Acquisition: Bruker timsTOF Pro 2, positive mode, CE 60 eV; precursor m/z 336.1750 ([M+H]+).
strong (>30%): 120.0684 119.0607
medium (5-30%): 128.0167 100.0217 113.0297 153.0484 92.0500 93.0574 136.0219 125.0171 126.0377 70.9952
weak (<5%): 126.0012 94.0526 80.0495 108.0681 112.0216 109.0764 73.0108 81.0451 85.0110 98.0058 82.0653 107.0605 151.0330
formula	C17H25N3O2S
smiles	C1CC1N(Cc1csc(N(C(C)=O)C2CC2)n1)CC1CCOC1
